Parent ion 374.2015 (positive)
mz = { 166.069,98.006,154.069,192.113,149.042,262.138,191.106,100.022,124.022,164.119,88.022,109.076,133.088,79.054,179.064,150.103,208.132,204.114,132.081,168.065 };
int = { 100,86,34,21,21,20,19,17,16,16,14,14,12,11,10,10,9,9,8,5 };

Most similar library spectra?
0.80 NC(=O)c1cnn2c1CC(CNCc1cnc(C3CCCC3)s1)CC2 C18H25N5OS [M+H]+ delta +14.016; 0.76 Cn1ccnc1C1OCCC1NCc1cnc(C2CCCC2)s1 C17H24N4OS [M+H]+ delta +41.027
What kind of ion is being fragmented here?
[M+H]+
Best-fit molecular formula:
C19H27N5OS
What's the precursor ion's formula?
C19H28N5OS+
Fragmentation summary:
166.069 C9H12NS+, 154.069 C8H12NS+, 98.006 C4H4NS+
What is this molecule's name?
(5R,6S)-5-{[(2-cyclopentyl-1,3-thiazol-5-yl)methyl]amino}-6-(1-ethyl-1H-pyrazol-4-yl)piperidin-2-one
Proposed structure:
C1CC(=O)NC(c2cnn(CC)c2)C1NCc1cnc(C2CCCC2)s1
Which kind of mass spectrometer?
Bruker timsTOF Pro 2
Collision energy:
40 eV
Collision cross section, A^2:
193.6
